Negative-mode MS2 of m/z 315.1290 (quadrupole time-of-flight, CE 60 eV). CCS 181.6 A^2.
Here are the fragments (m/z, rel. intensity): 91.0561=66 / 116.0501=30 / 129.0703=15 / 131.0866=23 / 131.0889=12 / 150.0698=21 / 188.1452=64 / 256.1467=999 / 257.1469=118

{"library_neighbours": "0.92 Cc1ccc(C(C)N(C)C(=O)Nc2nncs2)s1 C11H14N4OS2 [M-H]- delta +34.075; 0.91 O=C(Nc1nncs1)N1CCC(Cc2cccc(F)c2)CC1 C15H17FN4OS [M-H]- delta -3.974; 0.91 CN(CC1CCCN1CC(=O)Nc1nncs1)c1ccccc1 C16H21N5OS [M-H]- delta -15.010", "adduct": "[M-H]-", "candidate_formulas": "C16H20N4OS (+1.6 ppm), C13H21FN4O2S (-2.1 ppm), C13H18F2N4O3 (+5.0 ppm), C16H17FN4O2 (+8.6 ppm), C9H25N4O4PS (+9.1 ppm); 43 CHNOPSFCl formulas within 10 ppm", "formula": "C16H20N4OS", "smiles": "c1(NC(=O)N2CCC(C)(C)C(c3ccccc3)C2)nncs1"}
